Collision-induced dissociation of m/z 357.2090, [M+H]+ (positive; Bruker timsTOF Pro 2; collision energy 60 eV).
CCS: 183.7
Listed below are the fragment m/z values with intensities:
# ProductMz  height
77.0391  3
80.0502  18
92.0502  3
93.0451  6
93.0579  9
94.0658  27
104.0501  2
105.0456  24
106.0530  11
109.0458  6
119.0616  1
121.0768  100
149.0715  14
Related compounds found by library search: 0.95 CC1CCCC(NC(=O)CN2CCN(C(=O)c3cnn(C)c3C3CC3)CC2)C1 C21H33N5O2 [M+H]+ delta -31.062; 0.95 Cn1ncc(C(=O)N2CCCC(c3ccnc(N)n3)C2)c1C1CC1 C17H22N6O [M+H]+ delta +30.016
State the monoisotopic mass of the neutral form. 356.2012
Formulas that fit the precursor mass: C12H27ClF2N8 (+0.6 ppm), C20H25FN4O (+1.4 ppm), C19H30ClFN2O (-3.8 ppm); 44 CHNOPSFCl formulas within 10 ppm
Neutral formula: C20H25FN4O
Which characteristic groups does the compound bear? amide; tertiary amine; benzene ring; pyrazole; aryl fluoride
Annotation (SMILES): Cn1ncc(C(=O)N2CCCN(Cc3ccc(F)cc3)CC2)c1C1CC1
